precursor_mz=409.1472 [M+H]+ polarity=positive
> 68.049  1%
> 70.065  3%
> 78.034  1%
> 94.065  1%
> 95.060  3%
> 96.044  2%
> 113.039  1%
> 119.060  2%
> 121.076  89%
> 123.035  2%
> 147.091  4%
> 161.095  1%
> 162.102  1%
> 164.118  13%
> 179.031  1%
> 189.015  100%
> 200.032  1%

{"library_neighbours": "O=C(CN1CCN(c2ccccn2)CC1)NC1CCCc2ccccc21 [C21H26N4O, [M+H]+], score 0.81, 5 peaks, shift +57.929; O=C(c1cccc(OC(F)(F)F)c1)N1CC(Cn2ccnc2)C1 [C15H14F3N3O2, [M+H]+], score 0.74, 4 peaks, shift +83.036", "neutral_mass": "408.1409", "formula": "C19H19F3N4O3", "fragments": "189.015 C8H4F3O2+; 164.118 C9H14N3+; 147.091 C9H11N2+; 121.076 C7H9N2+", "rdbe": "11", "smiles": "O=C(NCC(=O)N1CCN(c2ccccn2)CC1)c1ccc(OC(F)(F)F)cc1", "name": "N-{2-OXO-2-[4-(PYRIDIN-2-YL)PIPERAZIN-1-YL]ETHYL}-4-(TRIFLUOROMETHOXY)BENZAMIDE", "instrument": "Orbitrap ID-X", "collision_energy": "60% (normalized)"}
